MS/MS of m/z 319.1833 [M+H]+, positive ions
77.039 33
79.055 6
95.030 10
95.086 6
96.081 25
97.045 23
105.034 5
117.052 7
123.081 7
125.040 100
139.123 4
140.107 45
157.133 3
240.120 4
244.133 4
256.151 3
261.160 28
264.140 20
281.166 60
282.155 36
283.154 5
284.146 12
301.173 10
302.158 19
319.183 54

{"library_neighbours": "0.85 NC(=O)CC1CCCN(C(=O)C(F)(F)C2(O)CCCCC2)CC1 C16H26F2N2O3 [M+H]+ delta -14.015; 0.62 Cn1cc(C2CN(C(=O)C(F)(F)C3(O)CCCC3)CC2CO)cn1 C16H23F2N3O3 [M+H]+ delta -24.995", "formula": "C15H24F2N2O3", "precursor_ion": "C15H25F2N2O3+", "smiles": "NC(=O)CC1CCCN(C(=O)C(F)(F)C2(O)CCCC2)CC1", "instrument": "Bruker timsTOF Pro 2", "collision_energy": "20/40/60 eV combined", "ccs": "167.2"}
